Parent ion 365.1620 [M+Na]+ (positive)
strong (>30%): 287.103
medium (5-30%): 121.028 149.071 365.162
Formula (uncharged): C15H26N4O3S
Which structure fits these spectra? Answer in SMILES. CCn1cc(S(=O)(=O)N2CCCN(C(=O)C(C)C)CC2)nc1C
Instrument: Orbitrap ID-X
CE: NCE 20%
